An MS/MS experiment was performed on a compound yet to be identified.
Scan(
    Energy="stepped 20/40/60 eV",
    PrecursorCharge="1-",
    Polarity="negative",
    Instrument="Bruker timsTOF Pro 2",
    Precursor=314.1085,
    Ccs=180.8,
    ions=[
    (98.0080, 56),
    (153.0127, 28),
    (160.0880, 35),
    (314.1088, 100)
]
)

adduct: [M-H]-
neutral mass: 315.1154
precursor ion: C15H16N5OS-
fragments: 160.0880 C9H10N3-; 153.0127 C6H5N2OS-; 98.0080 C4H4NS-
formula: C15H17N5OS
rdbe: 10
groups: amide; pyridine; pyrazole; thiazole
smiles: Cc1csc(CNC(=O)c2cc(C)nc3c2c(C)nn3C)n1
